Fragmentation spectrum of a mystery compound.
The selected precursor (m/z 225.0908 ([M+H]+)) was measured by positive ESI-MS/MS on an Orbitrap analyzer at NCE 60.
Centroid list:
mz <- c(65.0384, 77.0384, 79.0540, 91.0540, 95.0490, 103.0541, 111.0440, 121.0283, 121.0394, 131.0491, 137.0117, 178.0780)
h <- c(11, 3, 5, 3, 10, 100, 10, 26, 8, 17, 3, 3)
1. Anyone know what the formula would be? C15H12O2
2. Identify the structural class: Chalcones and dihydrochalcones
3. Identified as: 4'-Hydroxychalcone
4. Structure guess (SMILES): O=C(C=Cc1ccccc1)c1ccc(O)cc1
